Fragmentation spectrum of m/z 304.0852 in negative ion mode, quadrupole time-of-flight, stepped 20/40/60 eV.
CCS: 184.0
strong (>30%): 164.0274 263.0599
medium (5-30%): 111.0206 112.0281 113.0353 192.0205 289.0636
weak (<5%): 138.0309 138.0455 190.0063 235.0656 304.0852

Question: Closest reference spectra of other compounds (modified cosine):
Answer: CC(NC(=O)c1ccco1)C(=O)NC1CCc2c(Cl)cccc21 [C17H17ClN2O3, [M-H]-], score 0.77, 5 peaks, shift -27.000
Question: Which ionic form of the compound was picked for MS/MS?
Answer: [M-H]-
Question: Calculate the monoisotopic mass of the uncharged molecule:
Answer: 305.0931
Question: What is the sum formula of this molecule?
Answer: C15H16ClN3O2
Question: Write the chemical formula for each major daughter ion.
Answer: 289.0636 C14H12ClN3O2-; 263.0599 C13H12ClN2O2-; 164.0274 C9H7ClN-
Question: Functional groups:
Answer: urea; benzene ring; aryl chloride
Question: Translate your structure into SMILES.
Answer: Cc1noc(C)c1NC(=O)NC1CCc2c(Cl)cccc21
